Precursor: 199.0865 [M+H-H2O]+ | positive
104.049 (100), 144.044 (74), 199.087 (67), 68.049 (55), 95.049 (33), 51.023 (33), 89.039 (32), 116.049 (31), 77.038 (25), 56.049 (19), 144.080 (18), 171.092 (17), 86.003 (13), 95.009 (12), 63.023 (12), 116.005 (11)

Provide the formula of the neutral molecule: C12H12N2O2
Which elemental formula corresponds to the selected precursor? C12H11N2O+
Fragment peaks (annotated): 171.092 C11H11N2+, 77.038 C6H5+
Hydrogen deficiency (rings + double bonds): 8
Proposed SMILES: CCc1[nH]c(-c2ccccc2)nc1C(=O)O
Which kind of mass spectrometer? Orbitrap ID-X, MSn scans merged into one pseudo-MS2
Energy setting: merged NCE 20/40/45/60
